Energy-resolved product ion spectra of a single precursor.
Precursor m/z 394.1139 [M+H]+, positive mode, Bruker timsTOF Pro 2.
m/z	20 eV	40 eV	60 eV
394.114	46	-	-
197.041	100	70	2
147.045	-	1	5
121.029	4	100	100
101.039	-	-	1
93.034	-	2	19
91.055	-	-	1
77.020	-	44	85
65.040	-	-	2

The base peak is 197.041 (C10H7F2O2+) when the collision energy is low and 121.029 (C7H5O2+) when it is high.
FRAGMENTS: 197.041 C10H7F2O2+; 121.029 C7H5O2+; 77.020 C3H3F2+
FORMULA: C19H18ClF2N3O2
SMILES: O=C(c1ccc(OC2CC2(F)F)cc1)N1CCC(c2ncc(Cl)cn2)CC1
